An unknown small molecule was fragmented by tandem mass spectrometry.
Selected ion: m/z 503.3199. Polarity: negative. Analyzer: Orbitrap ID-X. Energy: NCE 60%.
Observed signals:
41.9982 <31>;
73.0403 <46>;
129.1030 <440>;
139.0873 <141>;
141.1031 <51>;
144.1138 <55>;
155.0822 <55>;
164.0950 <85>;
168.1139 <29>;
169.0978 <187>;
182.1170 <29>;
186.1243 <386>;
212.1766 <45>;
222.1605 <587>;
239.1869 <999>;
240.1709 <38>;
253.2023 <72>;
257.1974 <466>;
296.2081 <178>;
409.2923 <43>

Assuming [M+HCOO]-, what neutral mass results? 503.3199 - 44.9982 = 458.3217 Da.
Formula: C21H42N6O5, +0.1 ppm, RDBE 4 (one of 23 candidates at 5 ppm).
Reading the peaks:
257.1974 C12H25N4O2-, loss of C10H18N2O5
239.1869 C12H23N4O-, loss of C10H20N2O6
222.1605 C12H20N3O-, loss of C10H23N3O6
186.1243 C8H16N3O2-, loss of C14H27N3O5
129.1030 C6H13N2O-, loss of C16H30N4O6
Answer: LSKL, Inhibitor of Thrombospondin (TSP-1); C21H42N6O5; CC(C)CC(N)C(=O)NC(CO)C(=O)NC(CCCCN)C(=O)NC(CC(C)C)C(N)=O
